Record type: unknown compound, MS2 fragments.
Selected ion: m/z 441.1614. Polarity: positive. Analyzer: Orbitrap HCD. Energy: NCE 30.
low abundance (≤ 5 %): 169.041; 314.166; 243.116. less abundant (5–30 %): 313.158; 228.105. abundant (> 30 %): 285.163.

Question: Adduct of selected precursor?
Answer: [M+H]+
Question: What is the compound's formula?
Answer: C21H29ClN2O4S
Question: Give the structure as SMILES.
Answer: CC(C)(Oc1ccc(Cl)cc1)C(=O)NC1C2CC3CC1CC(NS(C)(=O)=O)(C3)C2
